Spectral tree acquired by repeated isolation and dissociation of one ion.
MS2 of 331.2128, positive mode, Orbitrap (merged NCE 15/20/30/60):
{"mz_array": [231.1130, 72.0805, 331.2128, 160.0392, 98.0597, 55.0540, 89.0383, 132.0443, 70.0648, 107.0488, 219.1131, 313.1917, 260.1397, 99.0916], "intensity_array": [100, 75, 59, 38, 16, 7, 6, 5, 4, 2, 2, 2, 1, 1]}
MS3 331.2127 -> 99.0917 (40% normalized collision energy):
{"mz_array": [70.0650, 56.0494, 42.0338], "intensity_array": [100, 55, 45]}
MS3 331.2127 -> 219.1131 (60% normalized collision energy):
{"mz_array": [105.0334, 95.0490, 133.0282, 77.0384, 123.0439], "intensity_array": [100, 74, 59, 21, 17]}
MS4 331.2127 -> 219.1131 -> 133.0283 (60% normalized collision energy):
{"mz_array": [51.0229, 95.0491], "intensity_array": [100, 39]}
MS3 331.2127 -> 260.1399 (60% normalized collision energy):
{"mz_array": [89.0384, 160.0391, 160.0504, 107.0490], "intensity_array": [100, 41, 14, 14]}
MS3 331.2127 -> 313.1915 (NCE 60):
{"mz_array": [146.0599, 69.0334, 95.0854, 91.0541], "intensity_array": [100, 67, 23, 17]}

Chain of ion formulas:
C18H27N4O2+ -(C13H16N2O2)-> C5H11N2+
C18H27N4O2+ -(C6H12N2)-> C12H15N2O2+
C18H27N4O2+ -(C4H9N)-> C14H18N3O2+
ADDUCT: [M+H]+
FORMULA: C18H26N4O2
SMILES: C1CN(C)CCN1C(=O)c1ccc(CNC(=O)N2CCCC2)cc1
